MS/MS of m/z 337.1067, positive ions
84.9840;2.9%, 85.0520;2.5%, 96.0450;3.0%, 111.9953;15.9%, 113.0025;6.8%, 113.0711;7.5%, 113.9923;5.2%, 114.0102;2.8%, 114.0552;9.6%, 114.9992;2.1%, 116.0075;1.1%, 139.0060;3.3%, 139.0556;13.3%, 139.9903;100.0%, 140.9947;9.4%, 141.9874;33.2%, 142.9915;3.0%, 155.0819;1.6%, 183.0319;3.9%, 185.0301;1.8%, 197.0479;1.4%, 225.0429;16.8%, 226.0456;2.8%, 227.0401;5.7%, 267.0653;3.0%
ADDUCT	[M+H]+
FORMULA	C15H17ClN4O3
GROUPS	amide; pyridine; morpholine; aryl chloride
SMILES	n1ccc(C(=O)N2CCOC(c3nnc(C(C)C)o3)C2)c(Cl)c1
INSTRUMENT	Bruker timsTOF Pro 2
COLLISION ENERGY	40 eV
CCS	179.7
